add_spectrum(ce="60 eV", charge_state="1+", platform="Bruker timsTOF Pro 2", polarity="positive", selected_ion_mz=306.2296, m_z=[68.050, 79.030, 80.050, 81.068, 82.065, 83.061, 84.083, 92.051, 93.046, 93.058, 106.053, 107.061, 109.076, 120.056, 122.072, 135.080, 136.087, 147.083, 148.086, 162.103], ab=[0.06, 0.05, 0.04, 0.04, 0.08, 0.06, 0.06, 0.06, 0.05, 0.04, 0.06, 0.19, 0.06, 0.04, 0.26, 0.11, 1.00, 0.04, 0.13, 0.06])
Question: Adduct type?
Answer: [M+H]+
Question: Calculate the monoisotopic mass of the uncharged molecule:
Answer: 305.2216
Question: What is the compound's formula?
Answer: C16H27N5O
Question: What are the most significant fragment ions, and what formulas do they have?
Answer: 148.086 C8H10N3+, 136.087 C7H10N3+, 122.072 C6H8N3+, 106.053 C6H6N2+, 82.065 C5H8N+
Question: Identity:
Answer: 4-({[2-(4-methylpiperazin-1-yl)pyrimidin-5-yl]methyl}amino)cyclohexan-1-ol
Question: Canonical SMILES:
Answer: CN1CCN(c2ncc(CNC3CCC(O)CC3)cn2)CC1
